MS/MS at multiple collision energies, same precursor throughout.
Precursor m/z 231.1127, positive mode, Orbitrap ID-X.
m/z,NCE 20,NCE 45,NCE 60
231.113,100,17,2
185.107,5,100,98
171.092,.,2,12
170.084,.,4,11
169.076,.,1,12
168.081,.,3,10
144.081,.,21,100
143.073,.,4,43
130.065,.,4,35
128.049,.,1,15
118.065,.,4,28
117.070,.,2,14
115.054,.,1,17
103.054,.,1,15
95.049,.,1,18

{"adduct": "[M+H]+", "fragments": "185.107 C12H13N2+; 171.092 C11H11N2+; 170.084 C11H10N2+; 169.076 C11H9N2+; 168.081 C12H10N+", "formula": "C13H14N2O2", "smiles": "c1ccc(-n2nc(C)c(CC(=O)O)c2C)cc1"}
